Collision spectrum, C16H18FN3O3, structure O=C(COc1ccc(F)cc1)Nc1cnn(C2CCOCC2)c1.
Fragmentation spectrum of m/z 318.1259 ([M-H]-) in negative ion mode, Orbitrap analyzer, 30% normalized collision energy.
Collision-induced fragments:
<p m="111.025" h="47.6"/> (C6H4FO-) | <p m="151.019" h="2.2"/> | <p m="175.055" h="5.6"/> | <p m="203.099" h="5.4"/> | <p m="260.120" h="100.0"/> (C14H15FN3O-) | <p m="318.127" h="7.1"/> (C16H17FN3O3-)
